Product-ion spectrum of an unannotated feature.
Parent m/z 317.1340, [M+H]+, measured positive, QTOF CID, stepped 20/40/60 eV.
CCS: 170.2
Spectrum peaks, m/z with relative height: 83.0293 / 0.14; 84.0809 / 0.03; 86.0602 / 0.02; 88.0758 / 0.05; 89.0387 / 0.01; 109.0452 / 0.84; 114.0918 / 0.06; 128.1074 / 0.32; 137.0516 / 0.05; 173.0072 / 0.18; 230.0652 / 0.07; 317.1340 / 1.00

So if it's [M+H]+, the molecule itself is 317.1340 - 1.0073 = 316.1267 Da.
Mass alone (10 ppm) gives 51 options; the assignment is C14H21FN2O3S, error +3.3 ppm, RDBE 5.
Candidate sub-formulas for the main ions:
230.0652 C10H13FNO2S+, loss of morpholine (C4H9NO)
173.0072 C7H6FO2S+, loss of C7H16N2O
128.1074 C7H14NO+, loss of C7H8FNO2S
114.0918 C6H12NO+, loss of C8H10FNO2S
109.0452 C7H6F+, loss of C7H16N2O3S; fluorobenzyl
88.0758 C4H10NO+, loss of C10H12FNO2S
These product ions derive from Cc1ccc(S(=O)(=O)NCC(C)N2CCOCC2)cc1F, molecular formula C14H21FN2O3S.
